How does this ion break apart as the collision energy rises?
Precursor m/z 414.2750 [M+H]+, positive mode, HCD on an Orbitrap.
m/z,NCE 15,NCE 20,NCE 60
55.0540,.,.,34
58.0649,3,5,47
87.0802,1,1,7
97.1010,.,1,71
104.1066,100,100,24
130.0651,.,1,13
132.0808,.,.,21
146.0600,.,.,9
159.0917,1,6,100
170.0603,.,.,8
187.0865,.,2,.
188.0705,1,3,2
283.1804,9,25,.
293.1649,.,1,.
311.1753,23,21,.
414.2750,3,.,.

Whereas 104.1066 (C5H14NO+) is the most intense fragment under gentle conditions, 159.0917 (C10H11N2+) prevails under harsh ones.
Question: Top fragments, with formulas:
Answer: 311.1753 C19H23N2O2+; 283.1804 C18H23N2O+; 159.0917 C10H11N2+; 132.0808 C9H10N+; 130.0651 C9H8N+; 104.1066 C5H14NO+; 97.1010 C7H13+; 58.0649 C3H8N+
Question: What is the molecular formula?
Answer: C24H35N3O3
Question: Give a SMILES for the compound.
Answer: [nH]1cc(CC(NC(=O)C2CCC(C)CC2)C(=O)NCCCOCC)c2ccccc12
Question: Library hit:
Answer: N-(3-ETHOXYPROPYL)-3-(1H-INDOL-3-YL)-2-[(4-METHYLCYCLOHEXYL)FORMAMIDO]PROPANAMIDE
